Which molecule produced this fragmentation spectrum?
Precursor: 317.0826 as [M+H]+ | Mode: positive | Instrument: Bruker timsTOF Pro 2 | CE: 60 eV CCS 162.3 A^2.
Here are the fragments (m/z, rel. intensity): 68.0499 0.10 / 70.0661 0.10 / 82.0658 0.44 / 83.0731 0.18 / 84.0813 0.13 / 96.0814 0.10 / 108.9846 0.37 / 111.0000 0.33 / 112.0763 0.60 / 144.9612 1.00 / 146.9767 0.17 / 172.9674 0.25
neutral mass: 316.0745
precursor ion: C14H19Cl2N2O2+
fragments: 146.9767 C6H5Cl2+, 144.9612 C6H3Cl2+, 112.0763 C6H10NO+, 111.0000 C6H4Cl+, 108.9846 C6H2Cl+, 84.0813 C5H10N+, 83.0731 C5H9N+, 82.0658 C5H8N+
diagnostic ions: 70.0661 = pyrrolinium (proline/pyrrolidine immonium)
formula: C14H18Cl2N2O2
rdbe: 6
groups: amide, secondary amine, benzene ring, pyrrolidine, aryl chloride
smiles: CNCC1CCN(C(=O)COc2ccc(Cl)c(Cl)c2)C1
